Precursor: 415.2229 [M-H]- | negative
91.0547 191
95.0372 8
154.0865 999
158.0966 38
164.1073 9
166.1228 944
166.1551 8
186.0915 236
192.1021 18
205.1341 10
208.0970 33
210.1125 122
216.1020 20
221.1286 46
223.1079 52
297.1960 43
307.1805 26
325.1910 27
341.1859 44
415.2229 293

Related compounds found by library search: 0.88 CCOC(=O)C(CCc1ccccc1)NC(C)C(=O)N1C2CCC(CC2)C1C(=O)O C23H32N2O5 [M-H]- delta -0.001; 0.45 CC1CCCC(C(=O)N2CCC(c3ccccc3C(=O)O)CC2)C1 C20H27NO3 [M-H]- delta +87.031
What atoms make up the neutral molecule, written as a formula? C23H32N2O5
Assign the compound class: Amino acids, peptides, and analogues
Please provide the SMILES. N(C(C)C(=O)N1C(C(=O)O)CC2CCCC21)C(CCc1ccccc1)C(=O)OCC
Annotated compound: Ramipril (Altace)
Instrument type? Orbitrap ID-X
Collision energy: NCE 30
